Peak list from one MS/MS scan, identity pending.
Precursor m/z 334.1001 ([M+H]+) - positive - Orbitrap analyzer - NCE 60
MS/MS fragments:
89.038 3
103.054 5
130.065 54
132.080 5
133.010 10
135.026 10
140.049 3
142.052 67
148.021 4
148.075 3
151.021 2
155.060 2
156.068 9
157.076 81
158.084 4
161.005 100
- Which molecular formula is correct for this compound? C19H15N3OS
- Which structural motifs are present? amide, benzene ring, indole, thiophene
- Give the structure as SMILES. Cc1[nH]c2ccccc2c1C=NNC(=O)c1csc2ccccc12
